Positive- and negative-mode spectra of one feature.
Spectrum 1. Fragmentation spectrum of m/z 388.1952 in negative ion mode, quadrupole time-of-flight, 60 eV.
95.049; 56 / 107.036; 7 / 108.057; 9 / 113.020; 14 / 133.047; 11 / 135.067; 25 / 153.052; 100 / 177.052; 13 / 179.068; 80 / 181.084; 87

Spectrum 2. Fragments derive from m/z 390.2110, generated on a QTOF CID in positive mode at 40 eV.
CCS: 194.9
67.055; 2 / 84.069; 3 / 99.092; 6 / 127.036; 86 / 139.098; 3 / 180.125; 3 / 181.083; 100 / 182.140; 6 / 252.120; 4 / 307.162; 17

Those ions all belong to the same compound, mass 389.2025 from 388.1952 as [M-H]-; 389.2037 from 390.2110 as [M+H]+.
Formula	C20H25F2N5O
Fragments	from the [M+H]+ precursor, 307.162 C17H21F2N2O+, 182.140 C8H16N5+, 181.083 C11H11F2+, 127.036 C7H5F2+, 99.092 C5H11N2+
Smiles	Cc1nc(CN2CCN(C(=O)C3(c4cc(F)cc(F)c4)CCCC3)CC2)n[nH]1
